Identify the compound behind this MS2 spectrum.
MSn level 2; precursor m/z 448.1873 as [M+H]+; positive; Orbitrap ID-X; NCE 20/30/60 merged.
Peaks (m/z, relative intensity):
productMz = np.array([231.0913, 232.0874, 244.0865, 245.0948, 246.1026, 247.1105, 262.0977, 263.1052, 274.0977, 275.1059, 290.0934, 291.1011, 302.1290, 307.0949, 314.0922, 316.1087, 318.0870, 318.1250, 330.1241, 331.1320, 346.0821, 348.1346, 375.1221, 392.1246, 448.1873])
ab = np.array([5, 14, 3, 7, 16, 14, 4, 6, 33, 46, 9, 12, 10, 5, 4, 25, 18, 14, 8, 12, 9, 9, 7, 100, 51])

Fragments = 392.1246 C21H18N3O5+, 316.1087 C19H14N3O2+, 274.0977 C17H12N3O+
Formula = C25H25N3O5
Rdbe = 15
Smiles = CCC1(O)C(=O)OCc2c1cc1n(c2=O)Cc2c-1nc1ccccc1c2C=NOC(C)(C)C
Name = Gimatecan
